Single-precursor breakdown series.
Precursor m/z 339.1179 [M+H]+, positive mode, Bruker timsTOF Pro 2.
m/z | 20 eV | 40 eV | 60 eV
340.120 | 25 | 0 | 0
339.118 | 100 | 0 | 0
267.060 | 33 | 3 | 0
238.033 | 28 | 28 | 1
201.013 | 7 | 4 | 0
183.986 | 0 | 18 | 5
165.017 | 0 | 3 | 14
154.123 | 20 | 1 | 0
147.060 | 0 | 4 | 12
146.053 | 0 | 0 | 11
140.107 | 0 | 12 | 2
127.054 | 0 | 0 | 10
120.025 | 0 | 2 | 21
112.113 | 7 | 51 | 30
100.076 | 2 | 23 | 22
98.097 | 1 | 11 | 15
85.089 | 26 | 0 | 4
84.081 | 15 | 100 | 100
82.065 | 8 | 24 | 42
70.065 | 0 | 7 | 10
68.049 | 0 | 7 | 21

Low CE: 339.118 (C16H20FN2O3S+) most intense. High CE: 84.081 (C5H10N+) most intense.
1. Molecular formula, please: C16H19FN2O3S
2. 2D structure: N#Cc1cc(F)ccc1S(=O)(=O)N1CCC(OC2CCC2)CC1
3. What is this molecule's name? 2-[(4-cyclobutoxypiperidin-1-yl)sulfonyl]-5-fluorobenzonitrile
